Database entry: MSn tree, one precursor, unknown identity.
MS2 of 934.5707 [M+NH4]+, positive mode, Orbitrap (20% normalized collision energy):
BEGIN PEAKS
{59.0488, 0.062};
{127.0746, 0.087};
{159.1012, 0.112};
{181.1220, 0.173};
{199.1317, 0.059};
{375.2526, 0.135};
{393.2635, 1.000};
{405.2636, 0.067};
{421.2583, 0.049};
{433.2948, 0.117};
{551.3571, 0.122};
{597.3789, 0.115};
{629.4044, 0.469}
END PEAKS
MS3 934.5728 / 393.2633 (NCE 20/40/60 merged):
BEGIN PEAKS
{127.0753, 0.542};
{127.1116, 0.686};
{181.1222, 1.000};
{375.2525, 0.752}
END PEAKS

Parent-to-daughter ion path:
C47H84NO17+, minus C24H47NO12 gives C23H37O5+
Question: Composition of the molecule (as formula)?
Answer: C47H80O17
Question: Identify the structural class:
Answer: Organooxygen compounds
Question: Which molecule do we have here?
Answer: Maduramicin
Question: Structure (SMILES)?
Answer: COC1CC(OC2CC(C3OC(C)(O)C(C)CC3C)OC2C2(C)CCC(C3(C)CCC4(CC(O)C(C)C(C(C)C5OC(O)(CC(=O)O)C(C)C(OC)C5OC)O4)O3)O2)OC(C)C1OC
